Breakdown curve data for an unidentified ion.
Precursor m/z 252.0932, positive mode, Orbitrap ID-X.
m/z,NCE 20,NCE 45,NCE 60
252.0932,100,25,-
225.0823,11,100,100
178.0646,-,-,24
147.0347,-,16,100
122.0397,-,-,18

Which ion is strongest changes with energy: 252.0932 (C15H11FN3+) at the low end, 147.0347 (C8H4FN2+) at the high end.
Ion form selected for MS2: [M+H-H2O]+
Write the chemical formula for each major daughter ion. 225.0823 C14H10FN2+; 178.0646 C13H8N+; 147.0347 C8H4FN2+; 122.0397 C7H5FN+
So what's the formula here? C15H12FN3O
Putative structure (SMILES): NC1N=C(c2ccccc2)c2cccc(F)c2NC1=O
